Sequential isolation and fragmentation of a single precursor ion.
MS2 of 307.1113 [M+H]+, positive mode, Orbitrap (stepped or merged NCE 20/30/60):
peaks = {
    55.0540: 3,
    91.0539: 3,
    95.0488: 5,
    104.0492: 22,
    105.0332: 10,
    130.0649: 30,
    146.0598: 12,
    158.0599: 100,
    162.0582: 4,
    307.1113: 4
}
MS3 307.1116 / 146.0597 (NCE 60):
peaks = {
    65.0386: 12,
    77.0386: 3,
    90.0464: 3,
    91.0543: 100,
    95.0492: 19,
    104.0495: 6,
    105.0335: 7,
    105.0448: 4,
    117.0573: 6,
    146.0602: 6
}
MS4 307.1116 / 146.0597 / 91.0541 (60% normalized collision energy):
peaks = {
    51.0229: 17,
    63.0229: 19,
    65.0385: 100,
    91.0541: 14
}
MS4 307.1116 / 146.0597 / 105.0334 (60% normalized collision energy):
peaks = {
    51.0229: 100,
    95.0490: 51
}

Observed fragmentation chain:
C15H19N2O3S+, minus C6H11NO2S gives C9H8NO+, minus C2HNO gives C7H7+
C15H19N2O3S+, minus C6H11NO2S gives C9H8NO+, minus C2H3N gives C7H5O+
Molecular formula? C15H18N2O3S. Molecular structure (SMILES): CN(Cc1cnc(-c2ccccc2)o1)C1CCS(=O)(=O)C1.
